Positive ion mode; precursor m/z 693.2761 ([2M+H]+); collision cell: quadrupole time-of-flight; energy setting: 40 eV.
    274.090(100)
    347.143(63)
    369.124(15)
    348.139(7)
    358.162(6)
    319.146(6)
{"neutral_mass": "346.1351", "formula": "C18H22N2O3S", "fragments": "274.090 C15H16NO2S+", "smiles": "CN(C)C(=O)C(C)(C)NS(=O)(=O)c1ccccc1-c1ccccc1"}
